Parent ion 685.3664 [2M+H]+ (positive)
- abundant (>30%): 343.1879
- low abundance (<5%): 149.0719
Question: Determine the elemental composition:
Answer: C17H22N6O2
Question: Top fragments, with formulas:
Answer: 343.1879 C17H23N6O2+
Question: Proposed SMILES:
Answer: O=C1C(NC(=O)c2ccc(N(C)C)nc2)CCCN1c1ccnn1C
Question: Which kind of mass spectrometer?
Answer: Bruker timsTOF Pro 2
Question: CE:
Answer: 20 eV
Question: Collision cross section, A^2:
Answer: 254.8
